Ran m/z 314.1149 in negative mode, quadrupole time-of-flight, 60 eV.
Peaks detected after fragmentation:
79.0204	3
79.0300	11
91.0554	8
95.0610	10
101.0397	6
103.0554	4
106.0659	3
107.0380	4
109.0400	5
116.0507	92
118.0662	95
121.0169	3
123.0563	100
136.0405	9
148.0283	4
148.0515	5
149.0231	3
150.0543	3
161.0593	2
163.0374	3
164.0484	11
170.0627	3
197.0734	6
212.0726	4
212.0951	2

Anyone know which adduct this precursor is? [M-H]-. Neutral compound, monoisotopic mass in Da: 315.1219. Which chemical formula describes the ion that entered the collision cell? C16H16N3O4-. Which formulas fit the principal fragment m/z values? 164.0484 C7H6N3O2-, 123.0563 C6H7N2O-, 118.0662 C8H8N-, 116.0507 C8H6N-, 79.0300 C4H3N2-. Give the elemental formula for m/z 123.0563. C6H7N2O-. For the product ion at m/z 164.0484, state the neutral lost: C9H10O2. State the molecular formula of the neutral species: C16H17N3O4. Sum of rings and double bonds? 10. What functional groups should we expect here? carboxylic acid; amide; benzene ring. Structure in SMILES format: Cc1n[nH]c(=O)c(C(=O)NC(Cc2ccccc2)C(=O)O)c1C.
